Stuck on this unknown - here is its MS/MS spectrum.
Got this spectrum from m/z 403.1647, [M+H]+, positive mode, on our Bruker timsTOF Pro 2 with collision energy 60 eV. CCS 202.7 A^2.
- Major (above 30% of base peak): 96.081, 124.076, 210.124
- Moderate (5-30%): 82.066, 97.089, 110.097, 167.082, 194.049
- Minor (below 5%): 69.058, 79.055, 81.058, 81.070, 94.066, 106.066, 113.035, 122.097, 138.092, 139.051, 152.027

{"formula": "C19H23ClN6O2", "groups": "imide; tertiary amine; urea; benzene ring; piperidine; aryl chloride", "smiles": "c1(Cl)ccc(-c2nnc(CN3CCC(C4(C)NC(=O)NC4=O)CC3)n2C)cc1"}
